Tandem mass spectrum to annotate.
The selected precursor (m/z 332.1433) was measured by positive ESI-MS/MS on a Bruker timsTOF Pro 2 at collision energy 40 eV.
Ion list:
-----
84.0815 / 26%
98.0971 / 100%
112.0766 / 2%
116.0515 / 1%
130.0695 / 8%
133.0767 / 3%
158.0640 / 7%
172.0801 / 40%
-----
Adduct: [M+H]+
Formula: C17H21N3O2S
Smiles: Cc1ccccc1-c1noc(CSCC(=O)N2CCCCC2)n1
